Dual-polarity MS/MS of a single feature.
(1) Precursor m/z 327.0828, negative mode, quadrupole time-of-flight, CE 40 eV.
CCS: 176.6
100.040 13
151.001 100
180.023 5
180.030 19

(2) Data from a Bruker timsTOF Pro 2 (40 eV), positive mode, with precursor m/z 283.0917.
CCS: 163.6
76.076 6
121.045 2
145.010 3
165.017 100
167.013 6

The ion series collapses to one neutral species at 282.0846 from 327.0828 as [M+HCOO]-; 282.0844 from 283.0917 as [M+H]+.
Which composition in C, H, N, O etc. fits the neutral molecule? C13H15FN2O2S. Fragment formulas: from the [M+HCOO]- precursor, 151.001 C8H4FS-; 100.040 C4H6NO2-. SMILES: CC(O)CNC(=O)NCc1cc2cc(F)ccc2s1.
